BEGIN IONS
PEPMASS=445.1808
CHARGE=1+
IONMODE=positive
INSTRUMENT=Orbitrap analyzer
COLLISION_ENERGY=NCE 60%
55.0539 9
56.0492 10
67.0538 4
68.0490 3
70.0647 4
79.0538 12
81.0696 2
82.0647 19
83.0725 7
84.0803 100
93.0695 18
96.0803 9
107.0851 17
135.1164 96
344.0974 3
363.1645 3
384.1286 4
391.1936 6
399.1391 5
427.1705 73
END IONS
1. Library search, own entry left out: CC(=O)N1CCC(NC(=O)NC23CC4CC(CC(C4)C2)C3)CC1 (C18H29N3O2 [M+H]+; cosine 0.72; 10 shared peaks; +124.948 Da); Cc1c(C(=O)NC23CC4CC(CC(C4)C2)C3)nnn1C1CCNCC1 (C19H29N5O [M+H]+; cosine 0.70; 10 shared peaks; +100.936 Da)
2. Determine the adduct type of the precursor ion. [M+H]+
3. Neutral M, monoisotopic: 444.1735
4. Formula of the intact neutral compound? C25H30Cl2N2O
5. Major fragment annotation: 427.1705 C25H29Cl2N2+; 135.1164 C10H15+; 107.0851 C8H11+; 93.0695 C7H9+; 84.0803 C5H10N+; 82.0647 C5H8N+; 79.0538 C6H7+; 56.0492 C3H6N+
6. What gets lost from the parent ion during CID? H2O (water) to 427.1705
7. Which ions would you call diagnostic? 84.0803 = tetrahydropyridinium (piperidine type)
8. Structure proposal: OC(c1cc(C23CC4CC(CC(C4)C2)C3)nc2c(Cl)cc(Cl)cc12)C1CCCCN1
